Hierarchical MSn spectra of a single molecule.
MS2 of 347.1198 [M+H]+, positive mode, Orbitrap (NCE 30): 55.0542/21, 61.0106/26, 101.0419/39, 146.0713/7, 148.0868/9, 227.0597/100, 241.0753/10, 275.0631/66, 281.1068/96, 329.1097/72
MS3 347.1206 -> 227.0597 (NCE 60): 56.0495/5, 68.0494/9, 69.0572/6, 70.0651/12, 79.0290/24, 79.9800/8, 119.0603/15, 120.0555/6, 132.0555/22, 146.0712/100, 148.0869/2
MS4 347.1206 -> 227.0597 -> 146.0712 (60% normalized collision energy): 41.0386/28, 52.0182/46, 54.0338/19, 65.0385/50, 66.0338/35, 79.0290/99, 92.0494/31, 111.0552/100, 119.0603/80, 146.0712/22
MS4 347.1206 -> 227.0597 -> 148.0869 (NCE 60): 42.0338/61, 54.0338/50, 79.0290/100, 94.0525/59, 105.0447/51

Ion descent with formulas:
C13H23N4O3S2+ -(C5H12OS)-> C8H11N4O2S+ -(H3NO2S)-> C8H8N3+
C13H23N4O3S2+ -(C5H12OS)-> C8H11N4O2S+ -(HNO2S)-> C8H10N3+
Q: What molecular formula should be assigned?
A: C13H22N4O3S2
Q: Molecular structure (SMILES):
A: C(SC)C(C)(O)CNc1ccc(S(=O)(=O)NCC2CC2)nn1
